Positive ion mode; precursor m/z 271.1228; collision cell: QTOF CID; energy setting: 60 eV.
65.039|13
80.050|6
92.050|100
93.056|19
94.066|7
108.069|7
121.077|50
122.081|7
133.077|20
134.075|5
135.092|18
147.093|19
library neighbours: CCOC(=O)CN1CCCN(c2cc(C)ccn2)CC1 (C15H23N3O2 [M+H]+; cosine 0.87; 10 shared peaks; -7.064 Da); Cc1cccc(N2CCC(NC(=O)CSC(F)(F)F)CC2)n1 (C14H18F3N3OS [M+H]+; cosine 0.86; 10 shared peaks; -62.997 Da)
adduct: [M+H]+
neutral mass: 270.1150
candidate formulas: C9H12F2N8 (+0.8 ppm), C11H18N4O2S (+1.8 ppm), C10H20ClFN2O3 (+3.2 ppm), C8H16F2N4O4 (+5.8 ppm); 21 CHNOPSFCl formulas within 10 ppm
formula: C11H18N4O2S
fragments: 133.077 C8H9N2+, 121.077 C7H9N2+, 92.050 C6H6N+
rdbe: 5
smiles: N1(c2cccc(C)n2)CCC(NS(N)(=O)=O)CC1
